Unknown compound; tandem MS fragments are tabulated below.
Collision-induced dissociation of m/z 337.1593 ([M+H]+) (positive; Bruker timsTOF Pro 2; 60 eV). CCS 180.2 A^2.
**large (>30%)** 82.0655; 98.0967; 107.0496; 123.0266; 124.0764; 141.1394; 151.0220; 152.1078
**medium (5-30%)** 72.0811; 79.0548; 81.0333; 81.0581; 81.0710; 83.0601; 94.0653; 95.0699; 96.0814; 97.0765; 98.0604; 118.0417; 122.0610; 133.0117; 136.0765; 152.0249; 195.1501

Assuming [M+H]+, subtracting the adduct gives 337.1593 - 1.0073 = 336.1520 Da for the neutral.
Formula: C17H24N2O3S, +3.7 ppm, RDBE 7 (one of 47 candidates at 10 ppm).
My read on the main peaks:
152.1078 C9H14NO+, loss of C8H11NO2S
151.0220 C8H7OS+, loss of C9H18N2O2
141.1394 C8H17N2+, loss of C9H8O3S
124.0764 C7H10NO+, loss of C10H15NO2S
123.0266 C7H7S+, loss of C10H18N2O3
98.0967 C6H12N+, loss of C11H13NO3S
82.0655 C5H8N+, loss of C12H17NO3S
Substructure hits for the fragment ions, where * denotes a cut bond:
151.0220 *C1CSc2ccccc2O1
141.1394 *N1CCN(CC(*)(C)C)CC1
123.0266 *CSc1ccccc1*
The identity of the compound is CC(C)(O)CN1CCN(C(=O)C2CSc3ccccc3O2)CC1, formula C17H24N2O3S.
